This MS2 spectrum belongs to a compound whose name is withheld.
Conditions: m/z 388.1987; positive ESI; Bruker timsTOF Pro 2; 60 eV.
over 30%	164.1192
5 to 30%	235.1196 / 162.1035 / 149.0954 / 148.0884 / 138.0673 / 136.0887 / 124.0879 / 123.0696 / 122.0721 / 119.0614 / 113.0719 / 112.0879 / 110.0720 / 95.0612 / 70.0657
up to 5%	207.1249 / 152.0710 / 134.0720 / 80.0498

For [M+H]+ the neutral molecule weighs 388.1987 - 1.0073 = 387.1914.
71 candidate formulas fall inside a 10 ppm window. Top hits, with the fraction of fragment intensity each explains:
C16H26FN5O5 -1.0 ppm, 100%
C19H25N5O4 +2.0 ppm, 100%
C17H30N3O5P -2.3 ppm, 100%
C14H26ClN9O2 +4.2 ppm, 100%
Fragment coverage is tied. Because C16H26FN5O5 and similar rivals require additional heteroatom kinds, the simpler C19H25N5O4 is chosen (+2.0 ppm; RDBE 10).
How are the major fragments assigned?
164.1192 C9H14N3+, loss of C10H12N2O4
124.0879 C6H10N3+, loss of C13H16N2O4
122.0721 C6H8N3+, loss of C13H18N2O4
113.0719 C5H9N2O+, loss of C14H17N3O3
112.0879 C5H10N3+, loss of C14H16N2O4
The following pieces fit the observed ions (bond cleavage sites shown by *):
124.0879 *CN(*)c1cc(C)nn1C
122.0721 *CN(*)c1cc(C)nn1C
113.0719 *NC1CCCN(*)C1=O
112.0879 *N(*)c1cc(C)nn1C
Everything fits C1(NC(=O)Nc2ccc(OC)c(OC)c2)CCCN(c2cc(C)nn2C)C1=O, a C19H25N5O4 molecule.
